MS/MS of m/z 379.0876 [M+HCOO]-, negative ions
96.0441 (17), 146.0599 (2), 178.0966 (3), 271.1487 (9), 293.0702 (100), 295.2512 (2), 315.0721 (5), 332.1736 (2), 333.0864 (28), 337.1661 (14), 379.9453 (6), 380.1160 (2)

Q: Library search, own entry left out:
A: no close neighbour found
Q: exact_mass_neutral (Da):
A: 334.0896
Q: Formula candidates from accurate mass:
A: C14H17ClF2N2O3 (-0.5 ppm), C8H20FN4O5PS (+5.4 ppm), C12H18F4O4S (+9.6 ppm); 90 CHNOPSFCl formulas within 10 ppm
Q: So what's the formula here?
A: C14H17ClF2N2O3
Q: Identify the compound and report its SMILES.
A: OC1(C(F)F)CCN(C(=O)c2cnc(OC(C)C)c(Cl)c2)C1
Q: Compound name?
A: 1-[5-chloro-6-(propan-2-yloxy)pyridine-3-carbonyl]-3-(difluoromethyl)pyrrolidin-3-ol
Q: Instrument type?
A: Bruker timsTOF Pro 2
Q: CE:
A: 20 eV
Q: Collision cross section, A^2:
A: 186.2
